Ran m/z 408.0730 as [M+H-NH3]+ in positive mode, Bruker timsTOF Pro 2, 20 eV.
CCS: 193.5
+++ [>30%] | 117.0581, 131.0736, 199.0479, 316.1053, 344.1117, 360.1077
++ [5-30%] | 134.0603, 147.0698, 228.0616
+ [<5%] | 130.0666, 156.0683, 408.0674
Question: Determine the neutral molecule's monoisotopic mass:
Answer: 424.0929
Question: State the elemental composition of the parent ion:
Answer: C17H13F3N5O2S+
Question: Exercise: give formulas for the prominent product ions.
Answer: 344.1117 C17H13F3N5+
Question: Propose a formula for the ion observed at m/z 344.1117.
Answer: C17H13F3N5+
Question: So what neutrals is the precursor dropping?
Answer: O2S (sulfur dioxide) to 344.1117
Question: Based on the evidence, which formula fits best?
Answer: C17H15F3N6O2S
Question: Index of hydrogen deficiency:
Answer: 12
Question: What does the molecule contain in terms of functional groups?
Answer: aniline nitrogen; sulfonamide; benzene ring; trifluoromethyl
Question: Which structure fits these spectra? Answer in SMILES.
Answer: NS(=O)(=O)c1ccc2c(c1)CCN2Cc1nnnn1-c1ccc(C(F)(F)F)cc1
